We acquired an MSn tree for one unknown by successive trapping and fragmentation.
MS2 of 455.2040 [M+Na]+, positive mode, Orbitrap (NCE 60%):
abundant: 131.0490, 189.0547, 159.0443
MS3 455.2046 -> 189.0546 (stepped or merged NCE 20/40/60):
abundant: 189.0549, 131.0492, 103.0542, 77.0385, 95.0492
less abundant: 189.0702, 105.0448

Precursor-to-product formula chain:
C24H32NaO7+ -(C13H23NaO4)-> C11H9O3+
Q: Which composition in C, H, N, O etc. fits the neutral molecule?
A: C24H32O7
Q: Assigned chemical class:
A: Dibenzylbutane lignans
Q: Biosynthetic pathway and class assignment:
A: Shikimates and Phenylpropanoids; Lignans; Dibenzylbutane lignans
Q: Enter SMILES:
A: COCC(Cc1ccc(OC)c(OC)c1)C(COC)Cc1cc(OC)c2c(c1)OCO2
Q: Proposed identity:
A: Niranthin
Q: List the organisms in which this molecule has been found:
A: Phyllanthus niruri, Phyllanthus urinaria, Phyllanthus virgatus and others
